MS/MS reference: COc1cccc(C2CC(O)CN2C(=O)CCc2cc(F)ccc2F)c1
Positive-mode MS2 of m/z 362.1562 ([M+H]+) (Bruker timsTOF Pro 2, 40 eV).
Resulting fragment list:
141.0516:100[C8H7F2+] 159.0812:87 144.0573:85[C10H8O+] 176.1071:15[C11H14NO+] 86.0599:15[C4H8NO+] 121.0451:13[C8H6F+] 127.0546:9[C10H7+] 127.0355:7[C7H5F2+]
